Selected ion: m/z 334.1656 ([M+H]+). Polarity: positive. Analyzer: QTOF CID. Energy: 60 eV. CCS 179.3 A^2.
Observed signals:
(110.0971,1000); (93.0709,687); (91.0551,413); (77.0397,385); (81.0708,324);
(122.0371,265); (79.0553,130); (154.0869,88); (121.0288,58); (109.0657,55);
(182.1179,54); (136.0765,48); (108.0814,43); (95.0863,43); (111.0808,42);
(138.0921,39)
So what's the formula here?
C18H23NO5
Give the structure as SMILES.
COc1ccccc1OCCC(=O)N1CC2CCCC2(C(=O)O)C1
